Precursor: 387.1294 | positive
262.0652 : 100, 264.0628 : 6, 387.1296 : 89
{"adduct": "[M+H]+", "neutral_mass": "386.1213", "formula": "C19H19FN4O2S", "fragments": "262.0652 C12H12N3O2S+", "rdbe": "12", "groups": "amide; methoxy; thioether; benzene ring; aryl fluoride", "smiles": "COc1ccccc1-n1c(C)nnc1SCC(=O)NCc1ccc(F)cc1", "instrument": "Bruker timsTOF Pro 2", "collision_energy": "20 eV", "ccs": "193.2"}
